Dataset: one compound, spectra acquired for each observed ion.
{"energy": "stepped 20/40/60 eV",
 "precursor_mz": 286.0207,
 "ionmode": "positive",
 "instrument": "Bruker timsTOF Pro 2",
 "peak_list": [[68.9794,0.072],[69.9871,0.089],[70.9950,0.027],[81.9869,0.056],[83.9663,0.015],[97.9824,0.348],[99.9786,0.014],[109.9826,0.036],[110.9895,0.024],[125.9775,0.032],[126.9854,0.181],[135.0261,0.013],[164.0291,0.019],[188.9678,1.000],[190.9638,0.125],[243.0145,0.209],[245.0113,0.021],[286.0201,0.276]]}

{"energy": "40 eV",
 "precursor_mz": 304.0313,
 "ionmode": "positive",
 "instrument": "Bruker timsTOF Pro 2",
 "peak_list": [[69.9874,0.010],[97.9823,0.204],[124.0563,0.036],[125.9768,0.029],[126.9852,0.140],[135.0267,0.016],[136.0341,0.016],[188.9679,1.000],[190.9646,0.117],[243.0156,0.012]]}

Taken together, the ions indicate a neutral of 303.0240 from 286.0207 as [M+H-H2O]+; 303.0240 from 304.0313 as [M+H]+.
1. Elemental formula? C11H13NO5S2
2. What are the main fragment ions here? from the [M+H-H2O]+ precursor, 243.0145 C10H11O3S2+; 188.9678 C6H5O3S2+; 109.9826 C5H2OS+; 81.9869 C4H2S+
3. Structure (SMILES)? CS(=O)(=O)c1ccc(C(=O)NCC2(C(=O)O)CC2)s1
